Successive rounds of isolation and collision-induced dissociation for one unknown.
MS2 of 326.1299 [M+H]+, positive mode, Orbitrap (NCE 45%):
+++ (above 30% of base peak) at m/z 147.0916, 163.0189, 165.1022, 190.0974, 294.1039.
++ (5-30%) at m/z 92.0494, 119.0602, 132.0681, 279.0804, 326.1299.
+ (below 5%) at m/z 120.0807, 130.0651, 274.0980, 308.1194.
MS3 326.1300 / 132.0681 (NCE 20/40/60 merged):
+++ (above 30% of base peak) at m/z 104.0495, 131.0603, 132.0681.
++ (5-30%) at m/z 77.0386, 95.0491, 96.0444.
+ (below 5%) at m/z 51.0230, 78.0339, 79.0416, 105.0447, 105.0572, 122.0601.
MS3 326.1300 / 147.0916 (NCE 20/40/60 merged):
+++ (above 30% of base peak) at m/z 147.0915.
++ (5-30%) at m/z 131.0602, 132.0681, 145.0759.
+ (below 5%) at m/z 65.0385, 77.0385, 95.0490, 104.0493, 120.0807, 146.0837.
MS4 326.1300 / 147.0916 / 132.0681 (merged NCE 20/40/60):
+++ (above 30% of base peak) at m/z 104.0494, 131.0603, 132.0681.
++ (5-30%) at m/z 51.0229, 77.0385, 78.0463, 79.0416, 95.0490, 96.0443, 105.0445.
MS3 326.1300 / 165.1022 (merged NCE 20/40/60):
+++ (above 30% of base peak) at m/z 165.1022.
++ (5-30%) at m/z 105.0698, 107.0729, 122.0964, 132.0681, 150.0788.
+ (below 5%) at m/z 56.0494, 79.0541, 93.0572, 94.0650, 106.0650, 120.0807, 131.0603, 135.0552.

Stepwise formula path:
C18H17FN3O2+, minus C10H9FNO2 gives C8H8N2+
C18H17FN3O2+, minus C9H6FNO2 gives C9H11N2+, minus CH3 gives C8H8N2+
Formula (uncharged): C18H16FN3O2. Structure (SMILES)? CCc1cc(C2CC2)nc(NC(=O)c2cc3cc(F)ccc3o2)n1. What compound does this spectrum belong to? N-(4-Cyclopropyl-6-ethylpyrimidin-2-yl)-5-fluorobenzofuran-2-carboxamide.
